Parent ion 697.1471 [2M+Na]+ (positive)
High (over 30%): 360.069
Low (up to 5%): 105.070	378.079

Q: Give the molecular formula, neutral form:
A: C16H16FNO4S
Q: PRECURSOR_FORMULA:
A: C32H32F2N2NaO8S2+
Q: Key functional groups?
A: sulfonamide; benzene ring; aryl fluoride
Q: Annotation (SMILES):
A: CN(Cc1ccccc1F)S(=O)(=O)c1ccc2c(c1)OCCO2
Q: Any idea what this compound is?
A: N-[(2-fluorophenyl)methyl]-N-methyl-2,3-dihydro-1,4-benzodioxine-6-sulfonamide
Q: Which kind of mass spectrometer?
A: Bruker timsTOF Pro 2
Q: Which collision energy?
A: 60 eV
Q: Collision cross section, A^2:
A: 259.7
